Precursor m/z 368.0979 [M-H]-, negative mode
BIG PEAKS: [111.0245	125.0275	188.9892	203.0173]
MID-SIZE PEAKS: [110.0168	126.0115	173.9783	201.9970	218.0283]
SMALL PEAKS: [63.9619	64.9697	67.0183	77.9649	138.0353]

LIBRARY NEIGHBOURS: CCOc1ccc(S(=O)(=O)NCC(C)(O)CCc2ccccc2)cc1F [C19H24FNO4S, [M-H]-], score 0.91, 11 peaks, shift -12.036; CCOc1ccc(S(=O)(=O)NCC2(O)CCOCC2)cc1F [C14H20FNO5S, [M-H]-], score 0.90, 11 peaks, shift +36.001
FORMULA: C17H20FNO5S
PRECURSOR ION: C17H19FNO5S-
SMILES: C1CC1C(O)(CNS(=O)(=O)c1ccc(OCC)c(F)c1)c1ccco1
INSTRUMENT: Orbitrap ID-X
COLLISION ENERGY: NCE 60%
